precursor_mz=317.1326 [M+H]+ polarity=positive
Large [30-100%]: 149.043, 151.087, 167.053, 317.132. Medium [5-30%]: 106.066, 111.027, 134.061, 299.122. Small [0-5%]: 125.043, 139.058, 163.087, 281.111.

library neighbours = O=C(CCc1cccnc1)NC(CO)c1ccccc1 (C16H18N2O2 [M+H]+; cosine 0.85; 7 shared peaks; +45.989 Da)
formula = C17H20N2O2S
precursor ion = C17H21N2O2S+
smiles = c1cc(C(=O)NCC2(C)OCCc3sccc32)nc(C)c1C
name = 5,6-dimethyl-N-({4-methyl-4H,6H,7H-thieno[3,2-c]pyran-4-yl}methyl)pyridine-2-carboxamide
instrument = Bruker timsTOF Pro 2
collision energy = 20 eV
ccs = 175.3
